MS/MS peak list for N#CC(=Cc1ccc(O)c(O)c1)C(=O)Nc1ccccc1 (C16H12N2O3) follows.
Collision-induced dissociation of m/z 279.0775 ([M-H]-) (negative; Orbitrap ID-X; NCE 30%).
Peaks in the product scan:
65.9983(82), 160.0402(1000), 212.0713(59), 279.0764(283)
